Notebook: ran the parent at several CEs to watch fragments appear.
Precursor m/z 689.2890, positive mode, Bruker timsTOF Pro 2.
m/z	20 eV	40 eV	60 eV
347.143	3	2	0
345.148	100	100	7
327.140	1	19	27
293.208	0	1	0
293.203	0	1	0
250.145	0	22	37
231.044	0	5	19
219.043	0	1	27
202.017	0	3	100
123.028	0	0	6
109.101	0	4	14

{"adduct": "[2M+H]+", "formula": "C15H24N2O5S", "name": "N-{[(1S,3R)-3-(hydroxymethyl)cyclohexyl]methyl}-5-(methanesulfonamidomethyl)furan-2-carboxamide", "smiles": "CS(=O)(=O)NCc1ccc(C(=O)NCC2CCCC(CO)C2)o1"}
